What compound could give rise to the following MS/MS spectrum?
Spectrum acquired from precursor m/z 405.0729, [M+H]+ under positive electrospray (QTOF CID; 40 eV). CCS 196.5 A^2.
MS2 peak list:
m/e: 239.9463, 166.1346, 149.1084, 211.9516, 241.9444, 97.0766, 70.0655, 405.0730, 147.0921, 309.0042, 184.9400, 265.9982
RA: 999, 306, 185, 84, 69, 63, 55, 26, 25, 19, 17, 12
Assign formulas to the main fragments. 239.9463 C9H4BrFNO+; 211.9516 C8H4BrFN+; 97.0766 C5H9N2+; 70.0655 C4H8N+
Can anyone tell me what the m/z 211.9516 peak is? C8H4BrFN+
Identify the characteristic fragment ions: 70.0655 = pyrrolinium (proline/pyrrolidine immonium)
Elemental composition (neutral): C18H18BrFN4O
Does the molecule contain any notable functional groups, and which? amide, benzene ring, indole, pyrrolidine, pyrazole, aryl fluoride, aryl bromide
Deduced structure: C1CCC(c2cn(C)nc2C)N1C(=O)c1cc2c(F)cc(Br)cc2[nH]1
Title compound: 6-bromo-2-[2-(1,3-dimethyl-1H-pyrazol-4-yl)pyrrolidine-1-carbonyl]-4-fluoro-1H-indole
